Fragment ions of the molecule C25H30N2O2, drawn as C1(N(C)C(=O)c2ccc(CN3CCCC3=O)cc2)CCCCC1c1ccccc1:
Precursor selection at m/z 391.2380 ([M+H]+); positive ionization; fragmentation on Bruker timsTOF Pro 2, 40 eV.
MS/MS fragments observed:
70.0655 2 C4H8N+
81.0700 16 C6H9+
91.0543 100 C7H7+
98.0602 23 C5H8NO+
105.0700 3 C8H9+
117.0702 11 C9H9+
120.0811 28 C8H10N+
148.0763 87 C9H10NO+
159.1171 7 C12H15+
176.1073 6 C11H14NO+
202.0869 61 C12H12NO2+
215.1183 4 C13H15N2O+
233.1288 39 C13H17N2O2+
